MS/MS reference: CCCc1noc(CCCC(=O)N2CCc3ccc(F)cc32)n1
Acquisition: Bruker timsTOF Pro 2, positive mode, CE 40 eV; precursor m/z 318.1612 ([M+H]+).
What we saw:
abundant: 85.0774 [C4H9N2+], 111.0562, 138.0721 [C8H9FN+], 139.0511 [C6H7N2O2+], 164.0517 [C9H7FNO+], 206.0982 [C12H13FNO+]. less abundant: 86.0247, 86.0611 [C4H8NO+], 96.0456, 97.0294, 136.0566 [C8H7FN+], 139.0876, 146.0408 [C9H5FN+], 192.0829 [C11H11FNO+]. low abundance: 97.0413, 181.0981 [C9H13N2O2+].
CCS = 175.0
